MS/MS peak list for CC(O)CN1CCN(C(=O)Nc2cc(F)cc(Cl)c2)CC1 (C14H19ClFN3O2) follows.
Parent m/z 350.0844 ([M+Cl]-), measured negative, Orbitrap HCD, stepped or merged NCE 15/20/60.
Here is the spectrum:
STRONG (above 30% of base peak) | 314.1076
MEDIUM (5-30%) | 144.0016; 169.9808
WEAK (below 5%) | 134.0042; 350.0846
